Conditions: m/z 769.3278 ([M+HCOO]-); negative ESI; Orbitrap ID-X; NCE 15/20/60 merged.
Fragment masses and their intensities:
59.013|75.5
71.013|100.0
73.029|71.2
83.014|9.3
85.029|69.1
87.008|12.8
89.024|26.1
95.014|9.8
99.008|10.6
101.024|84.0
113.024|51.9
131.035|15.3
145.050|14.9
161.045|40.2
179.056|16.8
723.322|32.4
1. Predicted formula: C36H52O15
2. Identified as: Hellebrin
3. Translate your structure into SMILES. CC1OC(OC2CCC3(C=O)C4CCC5(C)C(c6ccc(=O)oc6)CCC5(O)C4CCC3(O)C2)C(O)C(O)C1OC1OC(CO)C(O)C(O)C1O
4. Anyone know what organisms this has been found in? Helleborus purpurascens, Helleborus odorus, Helleborus viridis, Helleborus cyclophyllus
